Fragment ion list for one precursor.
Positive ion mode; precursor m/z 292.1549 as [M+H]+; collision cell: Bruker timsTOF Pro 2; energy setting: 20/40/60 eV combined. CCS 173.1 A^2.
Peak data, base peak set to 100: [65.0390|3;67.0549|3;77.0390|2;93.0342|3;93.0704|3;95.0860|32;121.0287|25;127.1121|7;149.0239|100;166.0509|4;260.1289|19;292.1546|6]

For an [M+H]+ ion, the uncharged species has mass 292.1549 - 1.0073 = 291.1476 Da.
17 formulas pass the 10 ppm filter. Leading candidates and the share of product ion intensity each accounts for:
C16H21NO4 +1.9 ppm, 95%
C14H23F2NOS +2.7 ppm, 83%
C11H22ClN5O2 +4.9 ppm, 76%
m/z 121.0287 cannot arise from C14H23F2NOS, but from C16H21NO4 it is readily C7H5O2+.
In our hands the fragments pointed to C16H21NO4: +1.9 ppm, RDBE 7.
Fragments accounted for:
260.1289 C15H18NO3+, loss of methanol (CH4O)
166.0509 C8H8NO3+, loss of C8H14O
149.0239 C8H5O3+, loss of C8H17NO
127.1121 C8H15O+, loss of C8H7NO3
121.0287 C7H5O2+, loss of C9H17NO2
95.0860 C7H11+, loss of C9H11NO4
93.0704 C7H9+, loss of C9H13NO4
67.0549 C5H7+, loss of C11H15NO4
65.0390 C5H5+, loss of C11H17NO4
Interpreted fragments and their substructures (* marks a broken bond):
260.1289 *C1C(C)C(NC(=O)c2cccc(C(=O)O)c2)C1(C)C
166.0509 *NC(=O)c1cccc(C(=O)O)c1
149.0239 *C(=O)c1cccc(C(=O)O)c1
127.1121 *C1C(C)C(OC)C1(C)C
Everything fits COC1C(C)C(NC(=O)c2cccc(C(=O)O)c2)C1(C)C, a C16H21NO4 molecule.
